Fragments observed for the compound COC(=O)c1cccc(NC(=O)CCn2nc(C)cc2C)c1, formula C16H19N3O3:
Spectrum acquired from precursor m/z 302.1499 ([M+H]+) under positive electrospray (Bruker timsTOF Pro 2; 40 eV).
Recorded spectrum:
(97.0769,100) (109.0768,7) (128.0506,6) (145.0534,5) (146.0610,23) (151.0875,6) (174.0558,74) (188.0707,8)
